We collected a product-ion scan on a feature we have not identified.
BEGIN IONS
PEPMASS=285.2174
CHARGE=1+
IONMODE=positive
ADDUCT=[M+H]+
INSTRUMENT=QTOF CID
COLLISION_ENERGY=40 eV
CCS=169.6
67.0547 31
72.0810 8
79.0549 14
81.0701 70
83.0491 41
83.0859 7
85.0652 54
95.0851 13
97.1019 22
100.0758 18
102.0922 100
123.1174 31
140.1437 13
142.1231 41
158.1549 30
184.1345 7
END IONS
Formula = C15H28N2O3
Smiles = CC(C)(C)C1OCCC1CNC(=O)NCC1CCOC1
